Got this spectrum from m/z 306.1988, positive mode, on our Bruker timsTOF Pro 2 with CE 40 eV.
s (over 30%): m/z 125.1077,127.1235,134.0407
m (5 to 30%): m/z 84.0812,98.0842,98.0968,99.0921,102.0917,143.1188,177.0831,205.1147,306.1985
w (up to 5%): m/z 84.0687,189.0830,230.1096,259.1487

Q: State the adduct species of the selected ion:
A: [M+H]+
Q: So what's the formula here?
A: C17H24FN3O
Q: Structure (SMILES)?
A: C1CN(Cc2ccc(F)cc2C#N)CC(CC)N1CC(C)O
Q: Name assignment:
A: 2-{[3-ethyl-4-(2-hydroxypropyl)piperazin-1-yl]methyl}-5-fluorobenzonitrile
